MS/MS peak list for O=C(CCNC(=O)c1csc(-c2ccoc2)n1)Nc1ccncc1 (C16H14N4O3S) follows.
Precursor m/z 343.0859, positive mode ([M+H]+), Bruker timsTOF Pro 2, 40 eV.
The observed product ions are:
95.060[1.00] (C5H7N2+); 96.045[0.18]; 105.069[0.02]; 134.061[0.03] (C8H8NO+); 149.071[0.18] (C8H9N2O+); 162.056[0.25]; 177.012[0.03] (C8H5N2OS+); 177.996[0.79] (C8H4NO2S+); 179.992[0.04]; 195.022[0.08] (C8H7N2O2S+); 207.022[0.20] (C9H7N2O2S+)
Collision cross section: 185.3
